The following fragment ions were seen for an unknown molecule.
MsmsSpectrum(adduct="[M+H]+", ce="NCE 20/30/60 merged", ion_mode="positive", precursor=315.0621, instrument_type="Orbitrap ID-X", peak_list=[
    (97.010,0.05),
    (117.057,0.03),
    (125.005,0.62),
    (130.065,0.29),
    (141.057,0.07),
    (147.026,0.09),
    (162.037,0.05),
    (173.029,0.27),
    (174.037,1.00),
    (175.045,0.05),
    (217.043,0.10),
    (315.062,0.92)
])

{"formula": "C16H14N2OS2", "smiles": "Cc1ccc(C(=O)NCc2cccnc2-c2ccsc2)s1"}
